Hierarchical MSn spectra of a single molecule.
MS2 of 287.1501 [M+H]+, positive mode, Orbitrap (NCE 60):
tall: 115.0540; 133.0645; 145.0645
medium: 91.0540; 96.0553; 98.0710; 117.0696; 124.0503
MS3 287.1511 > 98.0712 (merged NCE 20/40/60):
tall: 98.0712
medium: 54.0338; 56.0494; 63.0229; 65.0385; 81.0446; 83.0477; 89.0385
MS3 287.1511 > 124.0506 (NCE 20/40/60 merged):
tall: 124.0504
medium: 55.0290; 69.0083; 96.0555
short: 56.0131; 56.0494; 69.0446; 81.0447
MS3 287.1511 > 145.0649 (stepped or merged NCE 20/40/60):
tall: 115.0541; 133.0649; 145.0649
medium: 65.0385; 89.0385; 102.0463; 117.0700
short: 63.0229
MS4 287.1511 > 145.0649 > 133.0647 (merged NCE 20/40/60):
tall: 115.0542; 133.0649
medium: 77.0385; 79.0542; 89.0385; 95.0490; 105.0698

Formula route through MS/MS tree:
C15H19N4O2+ -(C11H11NO2)-> C4H8N3+
C15H19N4O2+ -(C10H13NO)-> C5H6N3O+
C15H19N4O2+ -(C5H10N4O)-> C10H9O+ -(C)-> C9H9O+
Proposed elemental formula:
C15H18N4O2
Write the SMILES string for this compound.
Cn1ccc(NC(=O)C2(N)CCc3c(OC)cccc32)n1
